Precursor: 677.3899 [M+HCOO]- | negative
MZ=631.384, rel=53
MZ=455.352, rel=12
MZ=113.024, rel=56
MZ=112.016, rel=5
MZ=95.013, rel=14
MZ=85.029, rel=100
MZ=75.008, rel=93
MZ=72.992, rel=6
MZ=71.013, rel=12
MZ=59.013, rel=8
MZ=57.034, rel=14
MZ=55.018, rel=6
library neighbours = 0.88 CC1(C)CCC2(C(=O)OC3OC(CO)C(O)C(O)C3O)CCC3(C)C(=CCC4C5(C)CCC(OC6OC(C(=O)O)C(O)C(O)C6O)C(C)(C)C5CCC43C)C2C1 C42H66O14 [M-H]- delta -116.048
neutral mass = 632.3924
formula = C36H56O9
fragments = 113.024 C5H5O3-, 85.029 C4H5O2-, 75.008 C2H3O3-
rdbe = 9
class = Lipids and lipid-like molecules > Prenol lipids > Terpene glycosides
smiles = CC1(C)CCC2(C(=O)O)CCC3(C)C(=CCC4C5(C)CCC(OC6OC(C(=O)O)C(O)C(O)C6O)C(C)(C)C5CCC43C)C2C1
name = Calenduloside E
instrument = Orbitrap ID-X
collision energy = stepped or merged NCE 15/20/60
